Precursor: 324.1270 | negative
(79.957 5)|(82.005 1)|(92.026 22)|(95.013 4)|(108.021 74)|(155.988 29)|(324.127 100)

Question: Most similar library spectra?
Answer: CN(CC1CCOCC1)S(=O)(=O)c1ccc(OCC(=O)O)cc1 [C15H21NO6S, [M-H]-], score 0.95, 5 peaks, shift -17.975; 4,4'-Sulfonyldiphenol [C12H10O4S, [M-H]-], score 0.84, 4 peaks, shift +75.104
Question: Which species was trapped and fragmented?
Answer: [M-H]-
Question: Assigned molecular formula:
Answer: C16H23NO4S
Question: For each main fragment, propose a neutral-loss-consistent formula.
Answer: 155.988 C6H4O3S-, 92.026 C6H4O-, 79.957 O3S-
Question: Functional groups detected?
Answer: amide, sulfone, phenol, benzene ring
Question: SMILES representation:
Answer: CC1CCC(N(C)C(=O)CS(=O)(=O)c2ccc(O)cc2)CC1
Question: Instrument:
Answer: Orbitrap ID-X
Question: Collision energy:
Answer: merged NCE 20/45/60
